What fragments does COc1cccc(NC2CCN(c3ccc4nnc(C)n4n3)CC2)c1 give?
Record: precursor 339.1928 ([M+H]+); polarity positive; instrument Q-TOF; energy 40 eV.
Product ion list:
strong (>30%): 162.078 339.193 216.125 135.067
medium (5-30%): 188.096 215.117 150.092 148.076 161.079 160.074 136.074 122.061 134.060
weak (<5%): 82.066 175.097 147.091 147.068 124.076 214.110
